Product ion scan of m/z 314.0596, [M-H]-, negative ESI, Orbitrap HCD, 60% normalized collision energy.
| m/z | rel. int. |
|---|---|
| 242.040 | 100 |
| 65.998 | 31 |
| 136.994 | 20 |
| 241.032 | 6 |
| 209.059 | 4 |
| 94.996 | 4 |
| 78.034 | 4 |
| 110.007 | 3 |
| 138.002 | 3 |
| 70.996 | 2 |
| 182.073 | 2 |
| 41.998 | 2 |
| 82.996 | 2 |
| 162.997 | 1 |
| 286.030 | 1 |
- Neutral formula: C15H13N3O3S
- Structure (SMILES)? CCOC(=O)c1sc2nc(-c3ccncc3)[nH]c(=O)c2c1C
